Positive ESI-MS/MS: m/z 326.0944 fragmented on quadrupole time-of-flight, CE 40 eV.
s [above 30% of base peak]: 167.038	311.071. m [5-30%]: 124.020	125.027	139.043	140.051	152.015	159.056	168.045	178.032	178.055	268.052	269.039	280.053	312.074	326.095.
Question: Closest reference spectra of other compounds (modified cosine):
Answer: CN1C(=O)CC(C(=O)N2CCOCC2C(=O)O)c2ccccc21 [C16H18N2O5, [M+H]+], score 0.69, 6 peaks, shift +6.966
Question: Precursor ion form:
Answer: [M+H]+
Question: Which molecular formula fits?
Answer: C17H12FN3O3
Question: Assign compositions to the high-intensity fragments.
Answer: 311.071 C16H10FN3O3+, 280.053 C15H7FN3O2+, 268.052 C14H7FN3O2+, 178.055 C9H7FN2O+, 178.032 C9H5FNO2+
Question: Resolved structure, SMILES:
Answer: COc1cc2c(Oc3ccc(C#N)cc3OC)ncnc2cc1F
